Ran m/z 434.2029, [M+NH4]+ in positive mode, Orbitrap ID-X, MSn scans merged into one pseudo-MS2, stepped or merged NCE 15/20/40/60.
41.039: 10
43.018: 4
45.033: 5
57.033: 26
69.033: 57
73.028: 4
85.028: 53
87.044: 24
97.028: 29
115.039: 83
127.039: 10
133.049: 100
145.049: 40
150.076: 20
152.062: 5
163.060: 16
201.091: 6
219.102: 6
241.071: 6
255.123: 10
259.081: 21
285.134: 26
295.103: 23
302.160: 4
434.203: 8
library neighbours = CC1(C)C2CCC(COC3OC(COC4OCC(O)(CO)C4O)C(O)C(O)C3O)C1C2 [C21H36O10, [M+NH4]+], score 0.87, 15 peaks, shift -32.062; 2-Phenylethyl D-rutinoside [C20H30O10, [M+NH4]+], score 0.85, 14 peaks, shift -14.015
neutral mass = 416.1682
formula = C19H28O10
fragments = 285.134 C14H21O6+, 145.049 C6H9O4+, 133.049 C5H9O4+, 115.039 C5H7O3+, 97.028 C5H5O2+, 85.028 C4H5O2+, 69.033 C4H5O+, 57.033 C3H5O+
np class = Shikimates and Phenylpropanoids / Phenylethanoids (C6-C2)
smiles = OCC1(O)COC(OCC2OC(OCCc3ccccc3)C(O)C(O)C2O)C1O
name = Icariside D1
reported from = Atractylodes lancea, Atractylodes japonica, Helichrysum arenarium
